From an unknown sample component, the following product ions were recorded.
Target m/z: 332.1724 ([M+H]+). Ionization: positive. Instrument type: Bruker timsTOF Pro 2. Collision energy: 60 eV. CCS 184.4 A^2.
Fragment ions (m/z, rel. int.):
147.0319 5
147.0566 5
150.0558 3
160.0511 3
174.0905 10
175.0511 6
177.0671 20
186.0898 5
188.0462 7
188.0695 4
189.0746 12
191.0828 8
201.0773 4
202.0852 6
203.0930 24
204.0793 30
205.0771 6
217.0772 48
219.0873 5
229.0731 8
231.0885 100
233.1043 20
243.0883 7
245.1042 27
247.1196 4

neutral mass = 331.1644
fragments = 245.1042 C12H13N4O2+; 231.0885 C11H11N4O2+; 203.0930 C10H11N4O+
formula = C16H21N5O3
smiles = CCN1CCN(c2nc(N)c3cc(OC)c(OC)cc3n2)CC1=O
